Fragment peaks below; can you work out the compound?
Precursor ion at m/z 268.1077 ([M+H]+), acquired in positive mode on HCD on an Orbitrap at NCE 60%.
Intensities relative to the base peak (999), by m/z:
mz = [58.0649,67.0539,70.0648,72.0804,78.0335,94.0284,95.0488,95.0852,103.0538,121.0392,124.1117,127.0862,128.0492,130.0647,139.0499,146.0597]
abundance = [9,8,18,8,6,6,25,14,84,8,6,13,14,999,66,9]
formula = C15H13N3O2
smiles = O=C(NCc1cc2ccccc2[nH]1)c1cc[nH]c(=O)c1
